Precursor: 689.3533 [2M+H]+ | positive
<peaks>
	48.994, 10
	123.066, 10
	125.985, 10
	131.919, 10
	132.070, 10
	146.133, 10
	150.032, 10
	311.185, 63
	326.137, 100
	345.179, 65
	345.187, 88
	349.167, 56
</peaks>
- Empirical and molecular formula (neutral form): C19H24N2O4
- What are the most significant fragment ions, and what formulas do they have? 326.137 C19H20NO4+; 132.070 C8H8N2+
- What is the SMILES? O=C(O)c1ccc(CCNC(=O)C2CC(=O)N(C3CCCC3)C2)cc1
- Instrument: Bruker timsTOF Pro 2
- Energy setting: 20 eV
- CCS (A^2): 242.2
